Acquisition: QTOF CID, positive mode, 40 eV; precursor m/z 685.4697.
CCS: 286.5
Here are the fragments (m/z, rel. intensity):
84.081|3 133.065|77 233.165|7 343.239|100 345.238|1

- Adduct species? [2M+H]+
- Monoisotopic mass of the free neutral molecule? 342.2307
- Precursor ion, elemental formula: C42H61N4O4+
- Fragment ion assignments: 343.239 C21H31N2O2+; 233.165 C14H21N2O+; 133.065 C9H9O+; 84.081 C5H10N+
- Characteristic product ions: 84.081 = tetrahydropyridinium (piperidine type)
- Formula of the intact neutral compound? C21H30N2O2
- DBE: 8
- 2D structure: Cc1ccc(C(=O)N2CCC(NC(=O)C3CCCCC3)CC2)c(C)c1
